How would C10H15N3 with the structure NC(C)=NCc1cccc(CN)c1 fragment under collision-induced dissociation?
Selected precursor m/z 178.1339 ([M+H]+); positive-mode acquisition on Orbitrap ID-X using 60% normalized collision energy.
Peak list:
strong, above 30% of base peak: 91.0540 [C7H7+]; 93.0697 [C7H9+]; 95.0490; 103.0541 [C8H7+]; 120.0807 [C8H10N+]
medium, 5-30%: 42.0338 [C2H4N+]; 77.0384 [C6H5+]; 80.0493; 81.0571; 118.0650 [C8H8N+]; 119.0729 [C8H9N+]; 132.0807 [C9H10N+]
